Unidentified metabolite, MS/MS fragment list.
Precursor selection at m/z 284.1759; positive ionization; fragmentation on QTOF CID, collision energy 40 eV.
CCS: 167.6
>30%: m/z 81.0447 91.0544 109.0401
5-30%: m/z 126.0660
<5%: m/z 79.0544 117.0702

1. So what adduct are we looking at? [M+H]+
2. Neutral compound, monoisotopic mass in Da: 283.1685
3. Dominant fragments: 126.0660 C5H8N3O+, 117.0702 C9H9+, 109.0401 C5H5N2O+, 91.0544 C7H7+, 81.0447 C4H5N2+
4. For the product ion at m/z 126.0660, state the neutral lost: C12H14
5. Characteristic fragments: 91.0544 = benzyl/tropylium
6. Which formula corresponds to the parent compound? C17H21N3O
7. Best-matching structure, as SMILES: N(C(=O)Cc1ccn[nH]1)C1(Cc2ccccc2)CCCC1
8. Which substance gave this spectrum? N-(1-benzylcyclopentyl)-2-(1H-pyrazol-5-yl)acetamide
